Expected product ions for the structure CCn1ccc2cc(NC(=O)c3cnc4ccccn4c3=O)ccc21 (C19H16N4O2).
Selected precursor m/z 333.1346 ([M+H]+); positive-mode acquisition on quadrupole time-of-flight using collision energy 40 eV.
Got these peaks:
159.0927; 37 C10H11N2+
183.0921; 23
187.0871; 35 C11H11N2O+
211.0867; 44
213.0669; 19
229.0967; 100
238.0984; 25
239.0839; 27
CCS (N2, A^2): 250.8
